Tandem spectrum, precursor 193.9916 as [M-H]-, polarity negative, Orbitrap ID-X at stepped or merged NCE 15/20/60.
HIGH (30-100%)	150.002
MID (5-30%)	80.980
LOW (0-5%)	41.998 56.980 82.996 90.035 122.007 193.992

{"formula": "C8H5NO3S", "diagnostic_ions": "41.998 = cyanate", "groups": "carboxylic acid; pyridine; thiophene", "smiles": "O=C(O)c1cc2cc[nH]c(=O)c2s1"}
